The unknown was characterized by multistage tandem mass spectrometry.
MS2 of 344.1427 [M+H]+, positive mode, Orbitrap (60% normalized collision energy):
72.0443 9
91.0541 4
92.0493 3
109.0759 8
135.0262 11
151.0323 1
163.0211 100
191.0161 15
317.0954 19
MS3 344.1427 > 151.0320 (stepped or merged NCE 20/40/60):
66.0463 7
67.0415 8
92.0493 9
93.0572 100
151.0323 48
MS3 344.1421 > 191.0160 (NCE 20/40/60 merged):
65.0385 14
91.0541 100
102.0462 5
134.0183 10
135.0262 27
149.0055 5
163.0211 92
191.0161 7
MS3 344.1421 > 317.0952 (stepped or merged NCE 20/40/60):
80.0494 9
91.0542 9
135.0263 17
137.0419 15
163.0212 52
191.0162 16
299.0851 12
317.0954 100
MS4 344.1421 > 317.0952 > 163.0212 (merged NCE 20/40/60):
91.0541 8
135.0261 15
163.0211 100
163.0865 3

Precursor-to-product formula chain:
C18H22N3O2S+ -(C8H15N3)-> C10H7O2S+
{"formula": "C18H21N3O2S", "name": "N2,N2-DIMETHYL-N5-[(PYRIDIN-4-YL)METHYL]-4,5,6,7-TETRAHYDRO-1-BENZOTHIOPHENE-2,5-DICARBOXAMIDE", "smiles": "CN(C)C(=O)c1cc2c(s1)CCC(C(=O)NCc1ccncc1)C2"}
